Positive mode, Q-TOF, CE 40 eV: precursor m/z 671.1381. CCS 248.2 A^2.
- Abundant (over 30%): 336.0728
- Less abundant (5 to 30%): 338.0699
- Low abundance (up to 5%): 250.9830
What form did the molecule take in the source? [2M+H]+. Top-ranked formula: C16H17NO3S2. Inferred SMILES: O=C(c1ccc(S(=O)(=O)c2ccccc2)s1)N1CCCCC1. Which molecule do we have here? 1-[5-(benzenesulfonyl)thiophene-2-carbonyl]piperidine.
